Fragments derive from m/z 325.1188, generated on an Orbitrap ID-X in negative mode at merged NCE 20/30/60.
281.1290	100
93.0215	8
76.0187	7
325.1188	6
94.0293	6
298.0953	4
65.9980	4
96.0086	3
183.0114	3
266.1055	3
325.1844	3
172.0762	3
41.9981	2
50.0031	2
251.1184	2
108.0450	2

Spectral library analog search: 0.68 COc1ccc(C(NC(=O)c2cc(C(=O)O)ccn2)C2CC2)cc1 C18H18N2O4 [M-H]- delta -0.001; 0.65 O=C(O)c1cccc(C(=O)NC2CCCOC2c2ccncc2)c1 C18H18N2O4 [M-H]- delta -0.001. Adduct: [M-H]-. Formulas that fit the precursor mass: C18H18N2O4 (-1.8 ppm), C9H20FN6O4P (-2.1 ppm), C12H27N2O2PS2 (+2.8 ppm), C17H21F2O2P (+4.2 ppm), C13H21F3N2O2S (-4.6 ppm); 28 CHNOPSFCl formulas within 5 ppm. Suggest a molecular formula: C18H18N2O4. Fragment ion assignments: 298.0953 C16H14N2O4-, 281.1290 C17H17N2O2-, 94.0293 C5H4NO-, 93.0215 C5H3NO-, 76.0187 C5H2N-. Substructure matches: carboxylic acid; amide; methoxy; benzene ring; pyridine. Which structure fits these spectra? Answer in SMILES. COc1cc(C(=O)O)nc(C(=O)NCC2(c3ccccc3)CC2)c1.
